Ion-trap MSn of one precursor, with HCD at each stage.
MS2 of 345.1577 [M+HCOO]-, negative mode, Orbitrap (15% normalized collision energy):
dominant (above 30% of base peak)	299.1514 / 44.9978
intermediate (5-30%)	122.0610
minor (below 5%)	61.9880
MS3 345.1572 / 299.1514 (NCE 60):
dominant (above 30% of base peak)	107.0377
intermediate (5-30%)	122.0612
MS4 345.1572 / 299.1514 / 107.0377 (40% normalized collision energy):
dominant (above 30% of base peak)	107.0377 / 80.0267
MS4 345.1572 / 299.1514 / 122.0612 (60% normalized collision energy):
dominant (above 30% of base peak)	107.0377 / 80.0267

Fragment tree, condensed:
C17H21N4O4-, minus CH2O2 gives C16H19N4O2-, minus C10H14N3O gives C6H5NO-
C17H21N4O4-, minus CH2O2 gives C16H19N4O2-, minus C9H11N3O gives C7H8NO-
Neutral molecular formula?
C16H20N4O2
Best-matching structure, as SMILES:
COc1cccc(NC(=O)NC2CCCc3nn(C)cc32)c1
